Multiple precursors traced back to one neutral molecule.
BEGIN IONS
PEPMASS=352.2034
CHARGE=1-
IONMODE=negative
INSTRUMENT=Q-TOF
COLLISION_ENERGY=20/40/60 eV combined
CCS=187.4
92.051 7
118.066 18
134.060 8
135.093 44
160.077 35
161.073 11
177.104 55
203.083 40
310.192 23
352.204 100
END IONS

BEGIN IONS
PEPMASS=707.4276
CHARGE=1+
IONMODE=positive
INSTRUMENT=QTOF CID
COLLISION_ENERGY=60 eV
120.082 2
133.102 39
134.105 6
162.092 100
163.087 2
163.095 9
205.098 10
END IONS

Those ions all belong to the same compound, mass 353.2107 from 352.2034 as [M-H]-, 353.2102 from 707.4276 as [2M+H]+.
Identify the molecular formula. C21H27N3O2. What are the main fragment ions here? from the [M-H]- precursor, 310.192 C19H24N3O-; 203.083 C11H11N2O2-; 177.104 C10H13N2O-; 160.077 C10H10NO-; 135.093 C8H11N2-. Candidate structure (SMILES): CC(=O)Nc1cccc(C(C)NC(=O)NC(C)c2cc(C)ccc2C)c1.
